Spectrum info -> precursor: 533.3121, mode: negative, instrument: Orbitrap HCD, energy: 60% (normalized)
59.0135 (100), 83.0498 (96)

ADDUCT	[M-H]-
FORMULA	C30H46O8
FRAGMENTS	83.0498 C5H7O-; 59.0135 C2H3O2-
DIAGNOSTIC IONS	59.0135 = acetate or sugar cross-ring ion
CLASS	Prenol lipids / Sesterterpenoids
SMILES	C12(C)CCC3C(C)(CO)C(O)C(O)C(O)C3(C)C1C=CC13CC21CCC1(C(=O)O)C(O)CC(C)(CO)CC13
